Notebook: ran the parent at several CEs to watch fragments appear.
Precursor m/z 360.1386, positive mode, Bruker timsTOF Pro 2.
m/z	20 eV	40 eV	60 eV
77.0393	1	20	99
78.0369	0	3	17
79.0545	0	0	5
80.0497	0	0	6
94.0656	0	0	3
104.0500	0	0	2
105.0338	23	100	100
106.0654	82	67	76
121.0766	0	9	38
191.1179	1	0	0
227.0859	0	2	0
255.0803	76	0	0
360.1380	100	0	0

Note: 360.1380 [C18H22N3O3S+] is the top peak at low CE, replaced by 105.0338 [C7H5O+] once the energy is high.
Adduct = [M+H]+
Formula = C18H21N3O3S
Smiles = CC(c1cccnc1)N(C)S(=O)(=O)C1CN(C(=O)c2ccccc2)C1
Name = 1-benzoyl-N-methyl-N-[1-(pyridin-3-yl)ethyl]azetidine-3-sulfonamide
